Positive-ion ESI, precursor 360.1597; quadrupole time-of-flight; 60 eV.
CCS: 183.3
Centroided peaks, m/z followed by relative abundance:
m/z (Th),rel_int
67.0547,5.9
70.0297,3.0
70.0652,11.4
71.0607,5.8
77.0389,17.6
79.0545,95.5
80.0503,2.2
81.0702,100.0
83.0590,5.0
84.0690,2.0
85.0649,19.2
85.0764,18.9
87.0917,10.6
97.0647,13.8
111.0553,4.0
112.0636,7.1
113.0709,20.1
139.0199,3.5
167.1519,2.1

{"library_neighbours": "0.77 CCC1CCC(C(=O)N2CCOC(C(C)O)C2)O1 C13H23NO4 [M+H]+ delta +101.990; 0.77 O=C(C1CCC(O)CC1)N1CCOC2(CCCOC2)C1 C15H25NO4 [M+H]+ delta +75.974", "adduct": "[M+H]+", "candidate_formulas": "C14H23FN5O3P (+0.5 ppm), C13H19F2N7O3 (+1.9 ppm), C15H25N3O5S (+2.6 ppm), C10H23F2N7O3S (-7.5 ppm); 66 CHNOPSFCl formulas within 10 ppm", "formula": "C15H25N3O5S", "fragments": "113.0709 C5H9N2O+; 81.0702 C6H9+; 79.0545 C6H7+", "rdbe": "5", "groups": "amide; sulfonamide; piperazine", "smiles": "C(=O)(NC1CC1)C(=O)N1CCN(S(=O)(=O)CC2CCCCO2)CC1"}
